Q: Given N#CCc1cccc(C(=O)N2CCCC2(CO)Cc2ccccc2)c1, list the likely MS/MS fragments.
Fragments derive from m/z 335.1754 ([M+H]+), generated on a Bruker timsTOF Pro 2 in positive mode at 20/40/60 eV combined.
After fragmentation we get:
**s [above 30% of base peak]** 116.0506 / 144.0460 / 317.1658
**m [5-30%]** 89.0398 / 91.0554 / 129.0709 / 157.1020 / 161.0721 / 174.1287 / 335.1765
**w [below 5%]** 173.0717 / 175.1215
